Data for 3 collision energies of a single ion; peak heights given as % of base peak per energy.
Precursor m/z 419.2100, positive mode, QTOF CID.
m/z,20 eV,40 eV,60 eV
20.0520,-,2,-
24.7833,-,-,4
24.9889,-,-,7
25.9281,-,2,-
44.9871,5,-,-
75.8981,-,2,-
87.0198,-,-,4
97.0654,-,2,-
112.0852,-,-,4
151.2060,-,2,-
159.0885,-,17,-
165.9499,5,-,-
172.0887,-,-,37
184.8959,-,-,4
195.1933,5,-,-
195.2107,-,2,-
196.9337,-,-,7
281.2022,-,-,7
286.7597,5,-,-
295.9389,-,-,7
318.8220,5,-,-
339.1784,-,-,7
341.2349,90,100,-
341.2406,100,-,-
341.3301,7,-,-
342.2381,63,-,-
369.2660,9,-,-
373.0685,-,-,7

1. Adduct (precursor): [M+Na]+
2. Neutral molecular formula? C19H32N4O3S
3. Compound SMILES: Cn1ncc2c1CCN(S(C)(=O)=O)C2C(=O)NCC(C)(C)C1CCCCC1
